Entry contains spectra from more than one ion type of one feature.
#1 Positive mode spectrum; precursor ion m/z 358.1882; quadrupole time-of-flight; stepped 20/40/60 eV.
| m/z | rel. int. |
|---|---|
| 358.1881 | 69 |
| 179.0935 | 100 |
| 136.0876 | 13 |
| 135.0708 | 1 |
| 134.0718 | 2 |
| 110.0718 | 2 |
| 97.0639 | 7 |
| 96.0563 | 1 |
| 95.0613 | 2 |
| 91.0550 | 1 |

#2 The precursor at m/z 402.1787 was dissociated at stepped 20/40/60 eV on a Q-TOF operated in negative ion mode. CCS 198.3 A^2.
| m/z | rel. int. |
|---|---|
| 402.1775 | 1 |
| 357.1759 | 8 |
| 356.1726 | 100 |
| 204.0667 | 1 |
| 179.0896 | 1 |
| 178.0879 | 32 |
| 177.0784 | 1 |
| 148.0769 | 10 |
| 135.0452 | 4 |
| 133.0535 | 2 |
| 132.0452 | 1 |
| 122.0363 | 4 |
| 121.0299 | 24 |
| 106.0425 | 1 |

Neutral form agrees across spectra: 357.1809 from 358.1882 as [M+H]+, 357.1805 from 402.1787 as [M+HCOO]-.
formula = C18H23N5O3
fragments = from the [M+H]+ precursor, 179.0935 C8H11N4O+; 136.0876 C7H10N3+; 97.0639 C6H9O+
smiles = Cc1nc2n(n1)CC(NC(=O)N1CCOC(c3cccc(O)c3)C1)CC2
